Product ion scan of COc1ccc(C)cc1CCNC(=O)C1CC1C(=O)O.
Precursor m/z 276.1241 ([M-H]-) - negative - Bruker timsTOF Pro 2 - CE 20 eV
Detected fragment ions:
intense (above 30% of base peak): m/z 120.0583 [C8H8O-]	135.0816 [C9H11O-]	232.1336 [C14H18NO2-]	276.1242 [C15H18NO4-]
moderate (5-30%): m/z 110.0254 [C5H4NO2-]	132.0819 [C9H10N-]	133.0658 [C9H9O-]	142.0505 [C6H8NO3-]	200.1092 [C13H14NO-]	258.1132 [C15H16NO3-]
faint (below 5%): m/z 84.0458 [C4H6NO-]
CCS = 166.1
